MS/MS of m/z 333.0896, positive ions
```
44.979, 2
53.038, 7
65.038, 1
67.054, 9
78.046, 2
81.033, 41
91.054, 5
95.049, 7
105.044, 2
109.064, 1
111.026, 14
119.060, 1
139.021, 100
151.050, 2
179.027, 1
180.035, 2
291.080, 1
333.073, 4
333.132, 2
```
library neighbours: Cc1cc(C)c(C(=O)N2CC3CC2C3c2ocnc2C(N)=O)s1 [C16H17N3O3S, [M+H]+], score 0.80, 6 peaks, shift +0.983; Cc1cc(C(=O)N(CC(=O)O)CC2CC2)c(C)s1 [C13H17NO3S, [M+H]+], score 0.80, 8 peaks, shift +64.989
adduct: [M+H]+
formula: C16H16N2O4S
fragments: 139.021 C7H7OS+; 111.026 C6H7S+; 91.054 C7H7+; 81.033 C5H5O+; 53.038 C4H5+
smiles: Cc1ccc(S(=O)(=O)c2nc(C)oc2NCc2ccco2)cc1
instrument: Orbitrap ID-X
collision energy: merged NCE 15/20/60
